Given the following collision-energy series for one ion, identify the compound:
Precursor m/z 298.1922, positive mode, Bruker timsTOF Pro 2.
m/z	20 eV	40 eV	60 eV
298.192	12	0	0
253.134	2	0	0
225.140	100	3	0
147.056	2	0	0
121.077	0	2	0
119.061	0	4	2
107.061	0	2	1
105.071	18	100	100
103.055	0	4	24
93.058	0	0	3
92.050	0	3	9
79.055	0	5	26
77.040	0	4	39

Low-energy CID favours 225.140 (C15H17N2+), whereas high-energy CID favours 105.071 (C8H9+).
Question: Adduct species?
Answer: [M+H]+
Question: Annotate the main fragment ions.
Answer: 225.140 C15H17N2+, 105.071 C8H9+, 103.055 C8H7+, 79.055 C6H7+, 77.040 C6H5+
Question: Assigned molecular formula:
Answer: C18H23N3O
Question: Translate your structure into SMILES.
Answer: Cc1ccccc1CN(CC(=O)N(C)C)Cc1ccccn1
